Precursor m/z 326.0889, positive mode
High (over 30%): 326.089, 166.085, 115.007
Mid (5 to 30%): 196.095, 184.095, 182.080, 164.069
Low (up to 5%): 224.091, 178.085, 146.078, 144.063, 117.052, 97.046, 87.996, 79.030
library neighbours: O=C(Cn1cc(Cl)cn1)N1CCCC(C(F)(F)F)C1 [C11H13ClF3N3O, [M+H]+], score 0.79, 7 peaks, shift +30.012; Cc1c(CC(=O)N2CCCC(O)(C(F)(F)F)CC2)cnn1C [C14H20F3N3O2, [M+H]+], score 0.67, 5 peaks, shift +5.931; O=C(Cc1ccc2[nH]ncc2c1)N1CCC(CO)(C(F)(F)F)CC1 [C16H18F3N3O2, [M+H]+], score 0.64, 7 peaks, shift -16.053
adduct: [M+H]+
formula: C12H15ClF3N3O2
fragments: 224.091 C9H13F3NO2+; 196.095 C8H13F3NO+; 184.095 C7H13F3NO+; 182.080 C7H11F3NO+; 166.085 C7H11F3N+; 164.069 C7H9F3N+
smiles: O=C(Cn1cc(Cl)cn1)N1CCC(CO)(C(F)(F)F)CC1
instrument: Bruker timsTOF Pro 2
collision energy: stepped 20/40/60 eV
